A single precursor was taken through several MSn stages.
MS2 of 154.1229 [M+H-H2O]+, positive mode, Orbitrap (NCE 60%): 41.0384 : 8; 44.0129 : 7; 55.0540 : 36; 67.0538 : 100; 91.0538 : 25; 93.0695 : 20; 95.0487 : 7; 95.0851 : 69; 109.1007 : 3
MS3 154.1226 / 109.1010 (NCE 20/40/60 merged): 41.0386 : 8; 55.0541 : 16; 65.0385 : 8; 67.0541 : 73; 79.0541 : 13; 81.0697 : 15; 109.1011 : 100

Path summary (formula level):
C9H16NO+, minus CH3NO gives C8H13+
FORMULA	C9H17NO2
SMILES	NC1CCCCC1CCC(=O)O
NAME	3-(2-aminocyclohexyl)propanoic acid
